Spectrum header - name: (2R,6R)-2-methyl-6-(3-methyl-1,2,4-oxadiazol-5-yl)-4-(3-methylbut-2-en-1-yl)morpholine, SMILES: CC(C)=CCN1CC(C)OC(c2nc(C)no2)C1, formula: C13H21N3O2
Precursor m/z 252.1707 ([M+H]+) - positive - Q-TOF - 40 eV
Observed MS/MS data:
65.040  3 = C5H5+ / 69.071  17 = C5H9+ / 70.067  7 = C4H8N+ / 72.082  20 = C4H10N+ / 82.066  6 = C5H8N+ / 83.025  11 = C3H3N2O+ / 85.041  4 = C3H5N2O+ / 86.061  3 = C4H8NO+ / 100.076  100 = C5H10NO+ / 111.058  5 = C5H7N2O+ / 115.050  11 = C4H7N2O2+ / 126.066  4 = C5H8N3O+ / 184.109  8 = C8H14N3O2+
